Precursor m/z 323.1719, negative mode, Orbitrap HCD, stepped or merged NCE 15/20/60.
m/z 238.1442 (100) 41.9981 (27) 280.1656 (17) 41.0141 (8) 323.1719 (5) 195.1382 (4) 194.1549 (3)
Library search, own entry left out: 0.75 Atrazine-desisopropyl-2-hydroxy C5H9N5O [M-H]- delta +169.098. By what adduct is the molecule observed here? [M-H]-. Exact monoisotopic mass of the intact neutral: 324.1798. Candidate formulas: C15H32O3S2 (-0.3 ppm), C10H25ClN8O2 (+0.9 ppm), C13H26F2N4OS (-1.1 ppm), C15H24N4O4 (-1.8 ppm); 11 CHNOPSFCl formulas within 5 ppm. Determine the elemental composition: C15H24N4O4. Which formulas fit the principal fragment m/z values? 280.1656 C14H22N3O3-; 195.1382 C12H19O2-; 194.1549 C12H20NO-; 41.9981 CNO-; 41.0141 CHN2-. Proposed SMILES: NC(=O)c1noc(C(CCCC2CCCCC2)CC(=O)NO)n1.
